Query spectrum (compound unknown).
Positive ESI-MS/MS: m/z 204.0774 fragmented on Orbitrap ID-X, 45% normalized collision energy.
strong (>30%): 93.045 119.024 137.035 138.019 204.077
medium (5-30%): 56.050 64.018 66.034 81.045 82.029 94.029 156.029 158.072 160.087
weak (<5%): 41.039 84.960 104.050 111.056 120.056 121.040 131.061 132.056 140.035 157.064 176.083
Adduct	[M+H]+
Neutral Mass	203.0695
Precursor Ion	C10H10N3O2+
Fragments	160.087 C9H10N3+; 158.072 C9H8N3+; 41.039 C3H5+
Neutral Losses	CO2 (carbon dioxide) to 160.087; CH2O2 (formic acid (or H2O + CO)) to 158.072
Formula	C10H9N3O2
Rdbe	8
Groups	carboxylic acid; pyridine
Smiles	O=C(O)c1ccc2nnc(C3CC3)n2c1
